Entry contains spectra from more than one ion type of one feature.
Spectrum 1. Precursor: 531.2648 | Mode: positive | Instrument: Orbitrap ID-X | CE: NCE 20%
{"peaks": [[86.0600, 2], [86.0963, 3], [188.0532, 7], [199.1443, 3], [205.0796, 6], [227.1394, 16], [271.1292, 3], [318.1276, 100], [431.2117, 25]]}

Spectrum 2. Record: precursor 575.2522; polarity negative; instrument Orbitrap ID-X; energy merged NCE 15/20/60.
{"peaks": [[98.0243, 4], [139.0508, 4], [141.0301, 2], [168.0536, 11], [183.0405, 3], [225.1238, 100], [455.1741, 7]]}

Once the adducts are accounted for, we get 530.2575 from 531.2648 as [M+H]+, 530.2540 from 575.2522 as [M+HCOO]-.
- What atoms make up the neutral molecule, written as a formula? C27H38N4O5S
- Top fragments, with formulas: from the [M+HCOO]- precursor, 225.1238 C11H17N2O3-; 168.0536 C7H8N2O3-; 139.0508 C6H7N2O2-; 98.0243 C4H4NO2-
- Predicted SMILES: Cc1ncsc1-c1ccc(CNC(=O)C2CC(O)CN2C(=O)C(NC(=O)OC(C)(C)C)C(C)(C)C)cc1
- Identify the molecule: (S,R,S)-AHPC-Boc
